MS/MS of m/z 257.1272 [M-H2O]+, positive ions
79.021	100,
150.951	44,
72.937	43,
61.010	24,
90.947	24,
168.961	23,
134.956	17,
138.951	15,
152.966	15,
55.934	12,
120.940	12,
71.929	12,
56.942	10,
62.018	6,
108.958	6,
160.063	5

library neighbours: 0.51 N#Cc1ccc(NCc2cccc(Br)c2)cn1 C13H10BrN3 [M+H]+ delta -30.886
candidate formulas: C13H17N5O2 (+0.3 ppm), C13H25NOS2 (+2.0 ppm), C10H21ClF3N3 (+2.6 ppm), C8H20F3N5S (-3.0 ppm), C8H18ClN9 (+3.4 ppm); 6 CHNOPSFCl formulas within 5 ppm
formula: C13H17N5O2
instrument: Orbitrap ID-X
collision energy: NCE 60%
